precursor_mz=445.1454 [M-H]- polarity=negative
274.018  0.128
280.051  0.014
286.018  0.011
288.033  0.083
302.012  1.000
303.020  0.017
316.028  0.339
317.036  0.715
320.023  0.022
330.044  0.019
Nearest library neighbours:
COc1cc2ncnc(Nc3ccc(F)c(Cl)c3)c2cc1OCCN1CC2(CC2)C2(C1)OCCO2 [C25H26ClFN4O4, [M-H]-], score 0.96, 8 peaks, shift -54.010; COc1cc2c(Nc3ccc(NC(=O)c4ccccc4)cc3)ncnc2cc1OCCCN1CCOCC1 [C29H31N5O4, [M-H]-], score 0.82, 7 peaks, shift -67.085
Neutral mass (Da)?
446.1521
Composition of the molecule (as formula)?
C22H24ClFN4O3
Formula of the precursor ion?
C22H23ClFN4O3-
Ring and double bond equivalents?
12
Common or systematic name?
Gefitinib
Inferred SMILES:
COc1cc2ncnc(Nc3ccc(F)c(Cl)c3)c2cc1OCCCN1CCOCC1
MS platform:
Orbitrap ID-X
CE:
NCE 45
